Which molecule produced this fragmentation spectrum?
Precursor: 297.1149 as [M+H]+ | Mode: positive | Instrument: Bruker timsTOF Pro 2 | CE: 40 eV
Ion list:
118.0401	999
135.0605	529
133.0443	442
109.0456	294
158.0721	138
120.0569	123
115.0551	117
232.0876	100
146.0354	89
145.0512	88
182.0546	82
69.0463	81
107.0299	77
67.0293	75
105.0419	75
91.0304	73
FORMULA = C16H13FN4O
NAME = N-[(1R,2S)-2-(4-fluorophenyl)cyclopropyl]imidazo[1,2-a]pyrazine-8-carboxamide
SMILES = c12nccn1ccnc2C(=O)NC1CC1c1ccc(F)cc1
